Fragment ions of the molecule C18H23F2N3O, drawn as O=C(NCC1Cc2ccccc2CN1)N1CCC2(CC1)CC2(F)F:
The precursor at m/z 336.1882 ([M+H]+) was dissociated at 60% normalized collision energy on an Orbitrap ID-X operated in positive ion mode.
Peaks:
picco 146.096: 264 "C10H12N+"
picco 144.080: 211 "C10H10N+"
picco 129.069: 157 "C10H9+"
picco 119.049: 199
picco 117.070: 255 "C9H9+"
picco 105.069: 999 "C8H9+"
picco 91.054: 173 "C7H7+"
picco 85.039: 466 "C3H5N2O+"
